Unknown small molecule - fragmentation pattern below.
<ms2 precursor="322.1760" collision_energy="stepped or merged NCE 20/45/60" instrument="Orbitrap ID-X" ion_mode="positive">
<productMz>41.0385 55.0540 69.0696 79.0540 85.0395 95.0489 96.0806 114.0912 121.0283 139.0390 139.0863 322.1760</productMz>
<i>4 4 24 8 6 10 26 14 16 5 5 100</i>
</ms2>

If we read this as [M+H]+, the neutral should be 322.1760 - 1.0073 = 321.1687 Da.
Of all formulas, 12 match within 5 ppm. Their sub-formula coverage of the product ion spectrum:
C16H23N3O4 -0.4 ppm, 100%
C11H24ClN7O2 +2.3 ppm, 87%
C10H24N7O3P +2.8 ppm, 87%
C9H20FN9O3 +4.4 ppm, 87%
Formula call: C16H23N3O4 | -0.4 ppm | RDBE 7
Taking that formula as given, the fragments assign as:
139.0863 C7H11N2O+, loss of C9H13NO3
139.0390 C7H7O3+, loss of C9H17N3O
121.0283 C7H5O2+, loss of C9H19N3O2
96.0806 C6H10N+, loss of C10H14N2O4
95.0489 C6H7O+, loss of C10H17N3O3
79.0540 C6H7+, loss of C10H17N3O4
69.0696 C5H9+, loss of C11H15N3O4
Identification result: gabexate (C16H23N3O4) with SMILES CCOC(=O)c1ccc(OC(=O)CCCCCN=C(N)N)cc1.
Assigned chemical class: Benzene and substituted derivatives / Benzoic acids and derivatives
